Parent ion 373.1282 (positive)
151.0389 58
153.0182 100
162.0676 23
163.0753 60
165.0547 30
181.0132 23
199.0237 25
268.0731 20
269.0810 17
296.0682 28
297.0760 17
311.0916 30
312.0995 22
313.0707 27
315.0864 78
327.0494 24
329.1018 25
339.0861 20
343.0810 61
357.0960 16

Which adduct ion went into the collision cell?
[M+H]+
Identify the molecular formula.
C20H20O7
Exercise: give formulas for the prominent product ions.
343.0810 C18H15O7+; 315.0864 C17H15O6+; 311.0916 C18H15O5+; 163.0753 C10H11O2+; 153.0182 C7H5O4+
Lost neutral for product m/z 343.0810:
C2H6
Structural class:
O-methylated flavonoids
Suggested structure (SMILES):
COc1ccc(-c2cc(=O)c3c(OC)c(OC)c(OC)cc3o2)cc1OC
Identify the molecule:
Sinensetin
Instrument:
Orbitrap ID-X
Which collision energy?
NCE 60%
